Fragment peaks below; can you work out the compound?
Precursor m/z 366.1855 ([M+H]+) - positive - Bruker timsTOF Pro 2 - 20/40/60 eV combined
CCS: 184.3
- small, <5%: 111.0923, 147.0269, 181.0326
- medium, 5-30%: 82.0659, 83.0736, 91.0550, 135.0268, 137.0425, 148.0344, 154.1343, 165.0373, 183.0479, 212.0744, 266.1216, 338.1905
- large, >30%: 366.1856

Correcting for [M+H]+, the parent compound comes out at 366.1855 - 1.0073 = 365.1782 Da.
51 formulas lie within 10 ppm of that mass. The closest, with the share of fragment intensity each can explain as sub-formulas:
C16H21F2N7O +1.8 ppm, 68%
C18H27N3O3S +2.5 ppm, 100%
C13H28ClN7OS +4.8 ppm, 73%
C12H28N7O2PS +5.3 ppm, 96%
C11H24FN9O2S +6.7 ppm, 96%
On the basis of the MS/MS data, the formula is C18H27N3O3S (+2.5 ppm; 7 rings and double bonds).
The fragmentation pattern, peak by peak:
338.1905 C17H28N3O2S+, loss of carbon monoxide (CO)
266.1216 C14H20NO2S+, loss of C4H8N2O
183.0479 C9H11O2S+, loss of C9H17N3O
165.0373 C9H9OS+, loss of C9H19N3O2
91.0550 C7H7+, loss of C11H21N3O3S; benzyl/tropylium
The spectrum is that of 1-{1-[2-(propan-2-yl)benzenesulfonyl]piperidin-3-yl}piperazin-2-one, C18H27N3O3S, SMILES CC(C)c1ccccc1S(=O)(=O)N1CCCC(N2CCNCC2=O)C1.
